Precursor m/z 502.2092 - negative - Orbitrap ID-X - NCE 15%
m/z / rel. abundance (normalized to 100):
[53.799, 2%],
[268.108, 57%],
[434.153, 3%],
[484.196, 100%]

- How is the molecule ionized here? [M-H]-
- State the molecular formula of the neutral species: C27H29N5O5
- Into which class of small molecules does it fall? Diazanaphthalenes / Benzodiazines
- SMILES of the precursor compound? CC(C)C1(O)NC(=O)C(CC2(O)c3ccccc3N3C(=O)C(C)(C)NC32)n2c1nc1ccccc1c2=O
- Exam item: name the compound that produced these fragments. Scequinadoline I
